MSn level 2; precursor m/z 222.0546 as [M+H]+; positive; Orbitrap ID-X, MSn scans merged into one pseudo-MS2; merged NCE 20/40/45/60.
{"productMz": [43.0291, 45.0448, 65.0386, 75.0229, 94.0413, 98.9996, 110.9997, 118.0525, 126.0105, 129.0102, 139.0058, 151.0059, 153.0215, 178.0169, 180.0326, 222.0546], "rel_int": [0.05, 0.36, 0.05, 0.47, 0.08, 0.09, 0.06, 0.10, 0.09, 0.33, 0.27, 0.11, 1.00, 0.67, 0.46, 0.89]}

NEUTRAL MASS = 221.0468
CANDIDATE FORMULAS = C5H9FN5O2P (-2.1 ppm), C9H8ClN5 (+2.3 ppm), C6H9ClFN5O (-2.9 ppm), C9H7F4NO (+4.3 ppm); 7 CHNOPSFCl formulas within 5 ppm
FORMULA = C9H8ClN5
FRAGMENTS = 126.0105 C6H5ClN+; 110.9997 C6H4Cl+; 75.0229 C6H3+
SMILES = Nc1ncnc(Nc2ccc(Cl)cc2)n1
NAME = Chlorazanil
